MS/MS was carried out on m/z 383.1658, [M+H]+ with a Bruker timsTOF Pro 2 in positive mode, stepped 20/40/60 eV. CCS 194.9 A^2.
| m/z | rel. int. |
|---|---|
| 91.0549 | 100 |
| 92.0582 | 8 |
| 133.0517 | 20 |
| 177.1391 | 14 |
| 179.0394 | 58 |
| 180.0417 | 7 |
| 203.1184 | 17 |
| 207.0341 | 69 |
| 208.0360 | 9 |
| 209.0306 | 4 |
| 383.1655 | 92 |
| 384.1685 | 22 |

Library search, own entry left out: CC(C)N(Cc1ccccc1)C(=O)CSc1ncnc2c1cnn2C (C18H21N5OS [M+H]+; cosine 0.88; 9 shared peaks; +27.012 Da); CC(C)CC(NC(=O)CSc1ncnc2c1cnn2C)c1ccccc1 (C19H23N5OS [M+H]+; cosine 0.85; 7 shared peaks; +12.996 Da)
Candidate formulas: C14H17F3N10 (-1.2 ppm), C19H22N6OS (+2.5 ppm), C11H23F5N6OS (+2.9 ppm), C15H24F2N2O7 (+8.8 ppm); 97 CHNOPSFCl formulas within 10 ppm
Formula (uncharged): C19H22N6OS
Precursor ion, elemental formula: C19H23N6OS+
Putative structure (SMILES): Cn1ncc2c(SCC(=O)NC3CCN(Cc4ccccc4)C3)ncnc21
